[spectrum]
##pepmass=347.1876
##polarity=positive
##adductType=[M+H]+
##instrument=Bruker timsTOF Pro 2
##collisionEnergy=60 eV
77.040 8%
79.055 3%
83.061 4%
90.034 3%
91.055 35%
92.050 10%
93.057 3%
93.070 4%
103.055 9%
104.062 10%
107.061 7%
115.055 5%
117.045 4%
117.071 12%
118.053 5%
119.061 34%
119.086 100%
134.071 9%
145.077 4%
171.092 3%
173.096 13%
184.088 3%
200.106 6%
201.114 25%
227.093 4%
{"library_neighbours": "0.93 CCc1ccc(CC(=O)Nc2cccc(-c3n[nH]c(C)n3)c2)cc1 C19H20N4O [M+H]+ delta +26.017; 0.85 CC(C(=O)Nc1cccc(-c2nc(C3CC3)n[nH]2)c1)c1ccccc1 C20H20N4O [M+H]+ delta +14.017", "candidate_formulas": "C9H25F2N8O2P (-0.8 ppm), C21H22N4O (+2.8 ppm), C21H30S2 (+4.1 ppm), C20H26O5 (+6.6 ppm), C19H32Cl2O (-7.8 ppm); 43 CHNOPSFCl formulas within 10 ppm", "formula": "C21H22N4O", "fragments": "201.114 C11H13N4+; 119.086 C9H11+; 117.071 C9H9+; 104.062 C8H8+; 91.055 C7H7+", "smiles": "Cc1ccc(C)c(CC(=O)Nc2cccc(-c3nc(C4CC4)n[nH]3)c2)c1"}
